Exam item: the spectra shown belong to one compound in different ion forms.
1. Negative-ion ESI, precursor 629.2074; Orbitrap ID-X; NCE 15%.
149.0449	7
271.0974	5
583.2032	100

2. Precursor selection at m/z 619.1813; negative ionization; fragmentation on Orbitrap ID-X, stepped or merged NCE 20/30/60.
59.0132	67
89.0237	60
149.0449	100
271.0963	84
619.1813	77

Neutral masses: 584.2092 from 629.2074 as [M+HCOO]-; 584.2119 from 619.1813 as [M+Cl]-.
Which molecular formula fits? C27H36O14
Key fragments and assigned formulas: from the [M+HCOO]- precursor, 583.2032 C27H35O14-; 271.0974 C16H15O4-; 149.0449 C5H9O5-
Molecule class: Organoheterocyclic compounds > Benzopyrans
SMILES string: O(CC1OC(OC(C)(C)C2Cc3c(cc4oc(C)cc(=O)c4c3OC)O2)C(O)C(O)C1O)C1OCC(O)(CO)C1O
